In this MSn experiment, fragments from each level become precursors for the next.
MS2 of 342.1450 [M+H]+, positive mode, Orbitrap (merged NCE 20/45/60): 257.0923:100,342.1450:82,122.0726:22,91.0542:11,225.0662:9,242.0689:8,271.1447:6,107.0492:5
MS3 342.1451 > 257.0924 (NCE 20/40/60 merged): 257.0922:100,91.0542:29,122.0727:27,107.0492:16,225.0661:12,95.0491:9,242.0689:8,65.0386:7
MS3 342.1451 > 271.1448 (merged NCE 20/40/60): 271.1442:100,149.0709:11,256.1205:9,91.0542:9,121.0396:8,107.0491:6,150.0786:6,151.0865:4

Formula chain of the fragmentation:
C18H20N3O4+ -(C4H7NO)-> C14H13N2O3+
C18H20N3O4+ -(C2HNO2)-> C16H19N2O2+
What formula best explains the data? C18H19N3O4
What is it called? AUT1
Structural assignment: O=C1C(CC)NC(=O)N1c1ccc(Oc2ccc(C)c(OC)c2)nc1
